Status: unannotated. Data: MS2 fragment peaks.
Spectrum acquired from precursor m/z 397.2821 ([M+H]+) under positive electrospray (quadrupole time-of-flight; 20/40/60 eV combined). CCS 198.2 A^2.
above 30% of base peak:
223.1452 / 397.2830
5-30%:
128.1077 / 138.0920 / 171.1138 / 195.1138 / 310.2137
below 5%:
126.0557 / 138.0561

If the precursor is [M+H]+, then M = 397.2821 - 1.0073 = 396.2748 Da.
Filtering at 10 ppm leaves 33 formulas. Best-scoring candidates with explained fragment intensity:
C17H37FN4O5 +0.1 ppm, 93%
C20H36N4O4 +2.9 ppm, 100%
C13H33FN10O3 +6.8 ppm, 100%
C25H36N2O2 -7.2 ppm, 100%
C16H32N10O2 +9.7 ppm, 100%
The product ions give C20H36N4O4 and C25H36N2O2 the same support; formula: C20H36N4O4 (+2.9 ppm, RDBE 5).
How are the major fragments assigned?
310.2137 C16H28N3O3+, loss of morpholine (C4H9NO)
223.1452 C12H19N2O2+, loss of C8H18N2O2
195.1138 C10H15N2O2+, loss of C10H22N2O2
171.1138 C8H15N2O2+, loss of C12H22N2O2
138.0920 C8H12NO+, loss of C12H25N3O3
128.1077 C7H14NO+, loss of C13H23N3O3
Result: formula C20H36N4O4, SMILES CC(CNC(=O)C1(C(=O)NCC(C)N2CCOCC2)CCC1)N1CCOCC1
